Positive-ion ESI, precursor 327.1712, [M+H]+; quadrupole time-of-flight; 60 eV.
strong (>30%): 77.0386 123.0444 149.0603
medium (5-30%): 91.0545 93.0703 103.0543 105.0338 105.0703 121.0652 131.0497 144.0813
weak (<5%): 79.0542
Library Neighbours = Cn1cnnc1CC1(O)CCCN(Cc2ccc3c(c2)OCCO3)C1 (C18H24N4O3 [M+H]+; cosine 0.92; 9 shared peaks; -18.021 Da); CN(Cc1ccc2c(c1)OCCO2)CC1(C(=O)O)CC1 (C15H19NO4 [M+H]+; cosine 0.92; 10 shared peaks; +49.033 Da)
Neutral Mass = 326.1630
Formula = C19H22N2O3
Fragments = 149.0603 C9H9O2+, 131.0497 C9H7O+, 123.0444 C7H7O2+, 121.0652 C8H9O+, 105.0338 C7H5O+, 103.0543 C8H7+, 91.0545 C7H7+, 77.0386 C6H5+
Rdbe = 10
Smiles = c1cccc(CCNC)c1C(=O)NCc1ccc2c(c1)OCCO2
